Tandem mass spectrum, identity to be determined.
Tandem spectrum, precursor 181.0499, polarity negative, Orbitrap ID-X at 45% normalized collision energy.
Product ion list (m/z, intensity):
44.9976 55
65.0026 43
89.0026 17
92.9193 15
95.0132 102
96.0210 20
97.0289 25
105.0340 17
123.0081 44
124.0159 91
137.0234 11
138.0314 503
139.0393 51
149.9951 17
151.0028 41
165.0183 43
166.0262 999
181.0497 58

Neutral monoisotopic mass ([M-H]-): 181.0499 + 1.0073 = 182.0572 Da
Got 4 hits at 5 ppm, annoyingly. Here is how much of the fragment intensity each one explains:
C4H11ClN4O2 +0.7 ppm, 3%
C7H12F2OS -2.8 ppm, 86%
C9H10O4 -4.0 ppm, 99%
Annotation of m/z 95.0132 as C5H3O2- requires C9H10O4; C7H12F2OS cannot supply it.
Most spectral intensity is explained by C9H10O4; it sits at -4.0 ppm with RDBE 5.
Fragments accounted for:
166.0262 C8H6O4-, loss of a methyl radical (CH3)
165.0183 C8H5O4-, loss of CH4
139.0393 C7H7O3-, loss of C2H2O
138.0314 C7H6O3-, loss of C2H3O
124.0159 C6H4O3-, loss of C3H5O
123.0081 C6H3O3-, loss of C3H6O
95.0132 C5H3O2-, loss of C4H6O2
Here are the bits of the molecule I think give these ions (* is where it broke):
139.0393 *c1c(O)cc(O)cc1OC
138.0314 *c1c(O)cc(O)cc1OC
124.0159 *Oc1cc(O)cc(O)c1*
123.0081 *Oc1cc(O)cc(O)c1*
The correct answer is 1-(2,4-Dihydroxy-6-methoxyphenyl)ethan-1-one, C9H10O4, SMILES COc1cc(O)cc(O)c1C(C)=O.
Classification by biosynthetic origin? Polyketides / Phloroglucinols
